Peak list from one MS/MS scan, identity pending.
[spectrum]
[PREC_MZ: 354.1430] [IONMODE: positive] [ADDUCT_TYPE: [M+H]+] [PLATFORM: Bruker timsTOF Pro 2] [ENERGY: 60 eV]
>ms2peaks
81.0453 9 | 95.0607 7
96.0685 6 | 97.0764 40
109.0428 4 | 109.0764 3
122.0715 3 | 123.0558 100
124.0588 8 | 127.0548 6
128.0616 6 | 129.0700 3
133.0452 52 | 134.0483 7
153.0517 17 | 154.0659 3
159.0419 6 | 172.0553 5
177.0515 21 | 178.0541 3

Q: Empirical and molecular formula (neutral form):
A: C17H18F3N3O2
Q: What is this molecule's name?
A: 1-(1,3-dimethyl-1H-pyrazole-5-carbonyl)-5-[2-(trifluoromethyl)phenyl]pyrrolidin-3-ol
Q: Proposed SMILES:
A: Cc1cc(C(=O)N2CC(O)CC2c2ccccc2C(F)(F)F)n(C)n1
